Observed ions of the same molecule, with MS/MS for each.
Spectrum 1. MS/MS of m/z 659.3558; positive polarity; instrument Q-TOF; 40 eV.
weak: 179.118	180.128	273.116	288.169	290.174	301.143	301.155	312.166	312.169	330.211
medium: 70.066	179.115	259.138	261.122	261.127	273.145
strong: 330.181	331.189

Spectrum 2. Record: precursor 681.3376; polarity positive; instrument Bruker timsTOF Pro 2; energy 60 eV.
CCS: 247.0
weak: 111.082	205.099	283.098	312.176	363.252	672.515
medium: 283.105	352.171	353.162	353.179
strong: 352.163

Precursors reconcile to 329.1743 from 659.3558 as [2M+H]+; 329.1742 from 681.3376 as [2M+Na]+.
{"formula": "C18H23N3O3", "fragments": "from the [2M+Na]+ precursor, 352.163 C18H23N3NaO3+, 283.105 C14H16N2NaO3+", "smiles": "CC(=O)Nc1c(C)ccc(NC(=O)C2CC(=O)N(C3CC3)C2)c1C", "name": "1-cyclopropyl-N-(3-acetamido-2,4-dimethylphenyl)-5-oxopyrrolidine-3-carboxamide"}
